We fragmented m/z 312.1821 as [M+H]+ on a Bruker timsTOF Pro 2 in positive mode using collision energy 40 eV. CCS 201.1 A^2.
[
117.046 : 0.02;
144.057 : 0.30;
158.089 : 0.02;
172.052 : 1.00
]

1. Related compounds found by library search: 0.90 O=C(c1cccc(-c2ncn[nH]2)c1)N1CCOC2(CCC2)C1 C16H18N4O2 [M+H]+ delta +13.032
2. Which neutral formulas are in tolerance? C17H21N5O (+0.7 ppm), C14H30FNOS2 (-1.5 ppm), C9H25N7O3S (+2.8 ppm), C11H23F2N5O3 (-6.7 ppm), C10H26N5O4P (+8.3 ppm); 20 CHNOPSFCl formulas within 10 ppm
3. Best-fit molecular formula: C17H21N5O
4. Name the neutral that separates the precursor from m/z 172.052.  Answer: C8H16N2
5. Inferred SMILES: CN1CC2CN(C(=O)c3cccc(-c4ncn[nH]4)c3)CC2(C)C1
